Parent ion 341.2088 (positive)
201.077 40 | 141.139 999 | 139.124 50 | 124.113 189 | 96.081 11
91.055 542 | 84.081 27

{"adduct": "[M+H]+", "neutral_mass": "340.2012", "formula": "C18H24N6O", "diagnostic_ions": "91.055 = benzyl/tropylium", "smiles": "CC1CN2CCCC2CN1C(=O)Nc1cn(Cc2ccccc2)nn1", "instrument": "Bruker timsTOF Pro 2", "collision_energy": "40 eV", "ccs": "184.5"}
